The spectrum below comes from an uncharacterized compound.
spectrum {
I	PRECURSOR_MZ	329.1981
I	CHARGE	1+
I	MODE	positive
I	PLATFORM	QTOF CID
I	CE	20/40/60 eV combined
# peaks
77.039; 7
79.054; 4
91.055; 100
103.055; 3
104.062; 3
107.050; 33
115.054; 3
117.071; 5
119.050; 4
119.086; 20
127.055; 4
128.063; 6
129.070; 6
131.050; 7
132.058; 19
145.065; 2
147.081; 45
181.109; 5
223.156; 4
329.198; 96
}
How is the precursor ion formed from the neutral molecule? [M+H]+. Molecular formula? C18H24N4O2. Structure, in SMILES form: COC1CN(Cc2ccccc2OC2CC2)CC1c1cn(C)nn1. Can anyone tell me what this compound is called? 4-[(3S,4S)-1-[(2-cyclopropoxyphenyl)methyl]-4-methoxypyrrolidin-3-yl]-1-methyl-1H-1,2,3-triazole.
